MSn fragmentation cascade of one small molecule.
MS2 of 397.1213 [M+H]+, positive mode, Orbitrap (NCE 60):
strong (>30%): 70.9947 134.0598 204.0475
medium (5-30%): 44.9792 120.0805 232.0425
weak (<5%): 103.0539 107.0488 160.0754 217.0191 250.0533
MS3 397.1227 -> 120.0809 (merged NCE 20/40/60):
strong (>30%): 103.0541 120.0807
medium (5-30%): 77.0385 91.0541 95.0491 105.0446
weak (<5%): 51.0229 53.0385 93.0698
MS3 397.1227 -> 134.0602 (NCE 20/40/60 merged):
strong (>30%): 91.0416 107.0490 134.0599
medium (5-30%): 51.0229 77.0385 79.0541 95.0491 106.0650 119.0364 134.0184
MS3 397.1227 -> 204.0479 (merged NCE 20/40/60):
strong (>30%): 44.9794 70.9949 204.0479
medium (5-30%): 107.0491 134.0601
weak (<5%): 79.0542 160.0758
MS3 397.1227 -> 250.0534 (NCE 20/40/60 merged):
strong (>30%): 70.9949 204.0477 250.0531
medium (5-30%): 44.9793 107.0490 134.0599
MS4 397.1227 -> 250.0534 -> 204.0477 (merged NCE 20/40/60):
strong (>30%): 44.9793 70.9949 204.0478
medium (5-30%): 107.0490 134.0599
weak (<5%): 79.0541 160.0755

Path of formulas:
C21H21N2O4S+ -(C13H11NO4S)-> C8H10N+
C21H21N2O4S+ -(C13H13NO3S)-> C8H8NO+
C21H21N2O4S+ -(C10H11NO3)-> C11H10NOS+
{"formula": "C21H20N2O4S", "smiles": "COc1ccccc1-c1nc(CC(=O)NC(Cc2ccccc2)C(=O)O)cs1"}
